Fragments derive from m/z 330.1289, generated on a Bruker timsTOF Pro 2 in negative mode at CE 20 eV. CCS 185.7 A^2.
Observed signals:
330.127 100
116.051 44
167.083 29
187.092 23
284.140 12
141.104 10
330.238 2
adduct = [M-H]-
neutral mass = 331.1354
formula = C17H21N3O2S
rdbe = 9
smiles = CC(C)CNC(=O)C1CSCN1C(=O)c1c[nH]c2ccccc12
name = 3-(1H-indole-3-carbonyl)-N-(2-methylpropyl)-1,3-thiazolidine-4-carboxamide
